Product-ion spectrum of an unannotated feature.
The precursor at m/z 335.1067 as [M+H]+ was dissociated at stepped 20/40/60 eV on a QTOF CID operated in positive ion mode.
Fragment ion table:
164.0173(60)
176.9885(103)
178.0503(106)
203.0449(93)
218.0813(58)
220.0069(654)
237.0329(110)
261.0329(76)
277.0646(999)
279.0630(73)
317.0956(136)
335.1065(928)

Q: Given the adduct [M+H]+, what is the neutral mass? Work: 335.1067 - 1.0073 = 334.0994 Da.
Tolerance 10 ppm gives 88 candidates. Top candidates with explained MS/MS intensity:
C16H18N2O4S +2.1 ppm, 93%
C14H20F2N2OS2 +2.7 ppm, 93%
C11H25Cl2N2O3P +4.3 ppm, 84%
Coverage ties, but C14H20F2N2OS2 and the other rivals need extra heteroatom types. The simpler C16H18N2O4S is right (+2.1 ppm; RDBE 9).
Peak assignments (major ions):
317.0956 C16H17N2O3S+, loss of water (H2O)
277.0646 C13H13N2O3S+, loss of C3H6O
261.0329 C12H9N2O3S+, loss of C4H10O
237.0329 C10H9N2O3S+, loss of C6H10O
220.0069 C10H6NO3S+, loss of C6H13NO
203.0449 C10H7N2O3+, loss of C6H12OS
Substructure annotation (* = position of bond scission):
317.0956 *C(C)Cn1c(SCC=C)nc2cc(C(=O)OC)ccc2c1=O
277.0646 *n1c(SCC=C)nc2cc(C(=O)OC)ccc2c1=O
237.0329 *Sc1nc2cc(C(=O)OC)ccc2c(=O)n1*
203.0449 *c1nc2cc(C(=O)OC)ccc2c(=O)n1*
Match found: C16H18N2O4S / COC(=O)c1ccc2c(=O)n(CC(C)O)c(SCC=C)nc2c1
